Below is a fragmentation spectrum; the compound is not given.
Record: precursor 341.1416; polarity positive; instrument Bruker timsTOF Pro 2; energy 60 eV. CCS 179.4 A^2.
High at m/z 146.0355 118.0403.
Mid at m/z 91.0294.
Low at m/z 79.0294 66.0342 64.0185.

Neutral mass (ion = [M+H]+): 341.1416 - 1.0073 = 340.1343 Da.
Formula: C18H17FN4O2, +2.3 ppm, RDBE 12 (one of 60 candidates at 10 ppm).
Going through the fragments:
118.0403 C6H4N3+, loss of C12H14FNO2
66.0342 C4H4N+, loss of C14H14FN3O2
Bond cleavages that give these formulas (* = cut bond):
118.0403 *c1cnn2cccnc12
Result: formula C18H17FN4O2, SMILES Fc1cccc(OC2CCN(C(=O)c3cnn4cccnc34)CC2)c1
